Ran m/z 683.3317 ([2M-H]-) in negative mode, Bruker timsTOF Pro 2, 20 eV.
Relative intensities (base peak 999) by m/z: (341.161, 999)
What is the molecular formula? C18H22N4O3
Fragment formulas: 341.161 C18H21N4O3-
